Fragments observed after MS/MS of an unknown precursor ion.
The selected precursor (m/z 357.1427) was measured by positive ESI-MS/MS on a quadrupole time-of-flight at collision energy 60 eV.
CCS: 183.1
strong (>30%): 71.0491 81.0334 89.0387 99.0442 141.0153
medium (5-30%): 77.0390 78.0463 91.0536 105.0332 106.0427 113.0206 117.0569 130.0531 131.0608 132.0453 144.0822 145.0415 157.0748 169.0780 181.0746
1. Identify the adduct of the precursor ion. [M+H]+
2. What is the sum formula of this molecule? C17H19F3N2O3
3. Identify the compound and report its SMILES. CCOC1CC(c2nc(-c3ccc(COCC(F)(F)F)cc3)no2)C1
